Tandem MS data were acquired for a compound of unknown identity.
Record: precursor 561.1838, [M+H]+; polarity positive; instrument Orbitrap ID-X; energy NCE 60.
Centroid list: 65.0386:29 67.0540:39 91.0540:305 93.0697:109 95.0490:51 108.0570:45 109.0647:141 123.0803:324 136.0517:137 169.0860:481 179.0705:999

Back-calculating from [M+H]+, 561.1838 - 1.0073 yields a neutral mass of 560.1765 Da.
formula_candidates=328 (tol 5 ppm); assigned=C26H32N4O6S2; error=+0.4 ppm; rdbe=13
Annotated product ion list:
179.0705 C10H11O3+, loss of C16H22N4O3S2
136.0517 C8H8O2+, loss of C18H25N4O4S2
123.0803 C8H11O+, loss of C18H22N4O5S2
109.0647 C7H9O+, loss of C19H24N4O5S2
108.0570 C7H8O+, loss of C19H25N4O5S2
93.0697 C7H9+, loss of C19H24N4O6S2
91.0540 C7H7+, loss of C19H26N4O6S2; benzyl/tropylium
Correct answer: CCNS(=O)(=O)NC(=O)c1csc(CN(CCCc2ccccc2)C(=O)c2cc(OC)c(C)c(OC)c2)n1 with formula C26H32N4O6S2
